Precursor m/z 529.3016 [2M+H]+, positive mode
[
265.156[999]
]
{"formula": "C14H20N2O3", "instrument": "Bruker timsTOF Pro 2", "collision_energy": "20 eV", "ccs": "227.2"}
